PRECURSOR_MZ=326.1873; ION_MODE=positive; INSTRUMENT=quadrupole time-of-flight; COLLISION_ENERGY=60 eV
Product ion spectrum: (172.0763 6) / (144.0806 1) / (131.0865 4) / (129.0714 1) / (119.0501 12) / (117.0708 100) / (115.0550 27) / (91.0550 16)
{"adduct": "[M+H]+", "formula": "C19H23N3O2", "smiles": "Cc1ccc(-c2cnc(CCC(=O)N(CCC#N)C(C)C)o2)cc1"}
